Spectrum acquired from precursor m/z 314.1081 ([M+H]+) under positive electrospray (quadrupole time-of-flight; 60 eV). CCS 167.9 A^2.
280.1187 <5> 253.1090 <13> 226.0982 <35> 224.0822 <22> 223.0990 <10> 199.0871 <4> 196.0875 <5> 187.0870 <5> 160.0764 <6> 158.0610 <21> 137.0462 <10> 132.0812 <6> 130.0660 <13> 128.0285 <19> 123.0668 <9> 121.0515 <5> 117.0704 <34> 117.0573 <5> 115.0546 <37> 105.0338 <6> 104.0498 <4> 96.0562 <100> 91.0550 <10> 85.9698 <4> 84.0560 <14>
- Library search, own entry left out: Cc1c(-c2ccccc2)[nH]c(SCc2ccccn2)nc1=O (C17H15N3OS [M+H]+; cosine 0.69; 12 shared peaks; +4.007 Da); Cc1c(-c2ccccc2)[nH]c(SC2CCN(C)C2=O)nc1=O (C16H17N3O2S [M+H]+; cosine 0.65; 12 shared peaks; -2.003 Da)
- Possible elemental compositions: C15H15N5OS (+3.5 ppm), C14H19NO5S (+7.8 ppm), C12H11N9O2 (-8.8 ppm), C9H17ClF5N3O (+8.9 ppm); 46 CHNOPSFCl formulas within 10 ppm
- Chemical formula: C15H15N5OS
- Annotated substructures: thioether; benzene ring; pyrimidine
- Structure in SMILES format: c1ccc(-c2[nH]c(SCc3ncnn3C)nc(=O)c2C)cc1
